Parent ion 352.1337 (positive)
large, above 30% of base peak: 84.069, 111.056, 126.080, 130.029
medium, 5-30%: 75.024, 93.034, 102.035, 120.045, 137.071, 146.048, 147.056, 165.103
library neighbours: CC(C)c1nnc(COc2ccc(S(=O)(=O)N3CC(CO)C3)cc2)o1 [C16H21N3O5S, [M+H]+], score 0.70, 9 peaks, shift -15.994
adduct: [M+H]+
formula: C16H21N3O4S
fragments: 126.080 C6H10N2O+, 111.056 C5H7N2O+, 84.069 C4H8N2+
groups: sulfonamide, benzene ring
smiles: CC(C)c1nnc(COc2ccc(S(=O)(=O)NCC3CC3)cc2)o1
name: N-(cyclopropylmethyl)-4-{[5-(propan-2-yl)-1,3,4-oxadiazol-2-yl]methoxy}benzene-1-sulfonamide
instrument: Bruker timsTOF Pro 2
collision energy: 60 eV
ccs: 189.8
